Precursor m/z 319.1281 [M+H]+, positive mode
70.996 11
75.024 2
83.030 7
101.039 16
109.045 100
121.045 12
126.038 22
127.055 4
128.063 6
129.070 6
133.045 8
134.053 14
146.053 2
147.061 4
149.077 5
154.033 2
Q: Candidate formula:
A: C17H19FN2OS
Q: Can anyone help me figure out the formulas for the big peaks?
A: 126.038 C6H8NS+, 109.045 C7H6F+, 101.039 C8H5+
Q: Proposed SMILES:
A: CCc1nc(CC(=O)NC2(c3ccccc3F)CCC2)cs1
Q: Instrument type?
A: Bruker timsTOF Pro 2
Q: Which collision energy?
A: 60 eV
Q: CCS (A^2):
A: 175.4
